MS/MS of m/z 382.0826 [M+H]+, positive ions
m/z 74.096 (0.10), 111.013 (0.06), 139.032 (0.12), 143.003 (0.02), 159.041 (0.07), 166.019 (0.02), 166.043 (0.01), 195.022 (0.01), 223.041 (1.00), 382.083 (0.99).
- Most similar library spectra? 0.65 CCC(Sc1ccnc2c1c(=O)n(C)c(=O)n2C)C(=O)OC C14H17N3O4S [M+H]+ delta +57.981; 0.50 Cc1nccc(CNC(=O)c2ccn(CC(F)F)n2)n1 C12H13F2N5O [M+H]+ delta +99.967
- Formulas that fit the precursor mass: C17H14F3N3O2S (-1.5 ppm), C15H8F5N7 (-2.1 ppm), C25H10F3N (-3.2 ppm), C12H17FN3O8P (+4.2 ppm); 82 CHNOPSFCl formulas within 5 ppm
- Provide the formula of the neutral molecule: C17H14F3N3O2S
- Product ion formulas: 159.041 C8H6F3+
- Which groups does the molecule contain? thioether, benzene ring, pyridine, pyrimidine, trifluoromethyl
- What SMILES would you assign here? Cn1c(=O)c2c(SCc3cccc(C(F)(F)F)c3)ccnc2n(C)c1=O
- MS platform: Orbitrap ID-X
- Which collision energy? merged NCE 20/45/60
